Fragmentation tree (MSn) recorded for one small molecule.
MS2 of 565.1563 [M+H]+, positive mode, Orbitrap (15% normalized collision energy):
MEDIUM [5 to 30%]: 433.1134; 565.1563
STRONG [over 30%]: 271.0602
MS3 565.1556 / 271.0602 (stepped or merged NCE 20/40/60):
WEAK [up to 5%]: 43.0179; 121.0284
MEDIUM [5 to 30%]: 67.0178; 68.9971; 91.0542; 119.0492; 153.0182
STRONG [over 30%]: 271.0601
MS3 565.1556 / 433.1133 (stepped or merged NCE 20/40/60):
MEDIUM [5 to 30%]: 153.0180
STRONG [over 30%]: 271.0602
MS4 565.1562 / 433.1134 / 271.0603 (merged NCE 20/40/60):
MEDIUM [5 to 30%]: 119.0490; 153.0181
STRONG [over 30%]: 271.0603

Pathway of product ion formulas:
C26H29O14+, minus C11H18O9 gives C15H11O5+
C26H29O14+, minus C5H8O4 gives C21H21O10+, minus C6H10O5 gives C15H11O5+
1. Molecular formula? C26H28O14
2. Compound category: Phenylpropanoids and polyketides > Flavonoids > Flavonoid glycosides
3. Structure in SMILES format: O=c1cc(-c2ccc(O)cc2)oc2cc(OC3OC(CO)C(O)C(O)C3OC3OCC(O)(CO)C3O)cc(O)c12
4. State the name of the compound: apiin
